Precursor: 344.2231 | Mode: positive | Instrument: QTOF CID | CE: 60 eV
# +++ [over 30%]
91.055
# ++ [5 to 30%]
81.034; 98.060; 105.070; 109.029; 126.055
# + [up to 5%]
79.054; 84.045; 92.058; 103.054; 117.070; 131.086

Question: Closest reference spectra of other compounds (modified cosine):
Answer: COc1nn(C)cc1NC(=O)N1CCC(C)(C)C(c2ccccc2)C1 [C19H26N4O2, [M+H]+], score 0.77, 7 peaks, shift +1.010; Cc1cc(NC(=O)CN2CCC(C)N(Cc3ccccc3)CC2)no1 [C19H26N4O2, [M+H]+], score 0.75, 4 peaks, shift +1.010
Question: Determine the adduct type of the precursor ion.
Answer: [M+H]+
Question: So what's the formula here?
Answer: C21H29NO3
Question: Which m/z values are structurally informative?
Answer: 91.055 = benzyl/tropylium
Question: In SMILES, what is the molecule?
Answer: C1(CC(Cc2ccccc2)NC(=O)CC2COC(=O)C2)CCCCC1
